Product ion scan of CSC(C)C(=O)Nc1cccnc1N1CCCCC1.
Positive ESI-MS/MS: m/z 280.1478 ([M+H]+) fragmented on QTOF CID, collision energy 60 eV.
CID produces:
<148.088, 100> C8H10N3+
<75.028, 92> C3H7S+
<120.057, 88> C6H6N3+
<93.046, 68> C5H5N2+
<121.077, 50> C7H9N2+
<122.072, 49> C6H8N3+
<176.119, 48> C10H14N3+
<174.103, 41> C10H12N3+
<134.072, 36> C7H8N3+
<133.064, 33>
<131.061, 30> C8H7N2+
<146.072, 28> C8H8N3+
